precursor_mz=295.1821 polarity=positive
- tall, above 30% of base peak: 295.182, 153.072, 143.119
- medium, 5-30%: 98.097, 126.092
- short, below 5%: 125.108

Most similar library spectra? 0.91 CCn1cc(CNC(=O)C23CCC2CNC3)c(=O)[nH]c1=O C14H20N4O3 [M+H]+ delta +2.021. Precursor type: [M+H]+. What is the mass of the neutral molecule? 294.1744. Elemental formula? C16H23FN2O2. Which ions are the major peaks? 153.072 C9H10FO+; 143.119 C7H15N2O+; 126.092 C7H12NO+; 98.097 C6H12N+. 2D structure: COc1cc(C(C)NC(=O)C2(C)CCCNC2)ccc1F. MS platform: Bruker timsTOF Pro 2. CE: 20 eV. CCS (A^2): 175.2.
